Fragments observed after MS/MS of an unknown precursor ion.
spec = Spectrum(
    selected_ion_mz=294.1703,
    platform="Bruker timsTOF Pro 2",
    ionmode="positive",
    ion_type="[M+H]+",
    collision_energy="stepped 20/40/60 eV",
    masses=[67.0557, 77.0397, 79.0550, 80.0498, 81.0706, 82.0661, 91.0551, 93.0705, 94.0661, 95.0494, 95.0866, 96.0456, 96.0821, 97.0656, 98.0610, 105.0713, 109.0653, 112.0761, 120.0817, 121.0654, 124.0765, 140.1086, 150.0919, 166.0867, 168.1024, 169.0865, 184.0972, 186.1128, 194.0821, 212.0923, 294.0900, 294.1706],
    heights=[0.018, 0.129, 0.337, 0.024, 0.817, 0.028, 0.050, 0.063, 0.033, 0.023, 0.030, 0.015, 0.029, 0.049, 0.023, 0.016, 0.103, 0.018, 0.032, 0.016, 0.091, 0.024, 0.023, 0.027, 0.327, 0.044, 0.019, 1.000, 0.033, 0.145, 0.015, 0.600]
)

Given [M+H]+, one obtains M = 294.1703 - 1.0073 = 293.1630 Da.
Neutral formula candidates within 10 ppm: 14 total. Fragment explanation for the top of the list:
C16H23NO4 +1.1 ppm, 93%
C9H23N7O2S -1.3 ppm, 89%
C10H24N5O3P +4.6 ppm, 92%
C9H20FN7O3 +6.3 ppm, 89%
Equal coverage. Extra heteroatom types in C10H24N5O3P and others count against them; C16H23NO4 stands (+1.1 ppm, RDBE 6).
Working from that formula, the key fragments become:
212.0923 C10H14NO4+, loss of C6H10
186.1128 C9H16NO3+, loss of C7H8O
168.1024 C9H14NO2+, loss of C7H10O2
81.0706 C6H9+, loss of C10H15NO4
79.0550 C6H7+, loss of C10H17NO4
Best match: O=C(O)C1CN(C(=O)C2CCC3CC32)CC1C1CCOC1 [C16H23NO4]
